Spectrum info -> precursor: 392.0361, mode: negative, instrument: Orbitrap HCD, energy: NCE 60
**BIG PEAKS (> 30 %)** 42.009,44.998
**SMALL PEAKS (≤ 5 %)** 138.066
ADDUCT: [M+HCOO]-
FORMULA: C14H14BrN5O
PRECURSOR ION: C15H15BrN5O3-
GROUPS: benzene ring; furan; aryl bromide
SMILES: Cc1cc(-c2ccc(CNc3nnnn3C)o2)ccc1Br
NAME: N-{[5-(4-bromo-3-methylphenyl)furan-2-yl]methyl}-1-methyl-1H-tetrazol-5-amine
